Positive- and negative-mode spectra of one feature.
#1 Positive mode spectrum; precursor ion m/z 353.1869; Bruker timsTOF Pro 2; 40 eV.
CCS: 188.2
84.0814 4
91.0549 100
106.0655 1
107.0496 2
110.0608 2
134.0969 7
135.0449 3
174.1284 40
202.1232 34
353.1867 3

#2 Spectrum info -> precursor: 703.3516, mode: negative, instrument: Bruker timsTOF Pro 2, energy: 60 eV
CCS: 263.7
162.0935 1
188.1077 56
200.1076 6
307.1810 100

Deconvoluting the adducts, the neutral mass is 352.1796 from 353.1869 as [M+H]+; 352.1794 from 703.3516 as [2M-H]-.
Which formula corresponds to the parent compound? C21H24N2O3. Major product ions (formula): from the [M+H]+ precursor, 202.1232 C13H16NO+; 174.1284 C12H16N+; 134.0969 C9H12N+; 91.0549 C7H7+; 84.0814 C5H10N+. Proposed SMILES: O=C(NC(C(=O)O)c1ccccc1)C1CCCN(Cc2ccccc2)C1.
